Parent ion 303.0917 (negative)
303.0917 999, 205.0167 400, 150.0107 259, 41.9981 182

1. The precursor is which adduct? [M-H]-
2. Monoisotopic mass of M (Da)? 304.0979
3. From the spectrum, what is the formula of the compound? C16H17ClN2O2
4. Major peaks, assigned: 205.0167 C10H6ClN2O-, 41.9981 CNO-
5. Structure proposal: O=C(c1cc2ccc(Cl)cc2[nH]1)N1CC(C2CCOC2)C1
6. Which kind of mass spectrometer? Orbitrap ID-X
7. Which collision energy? merged NCE 20/45/60
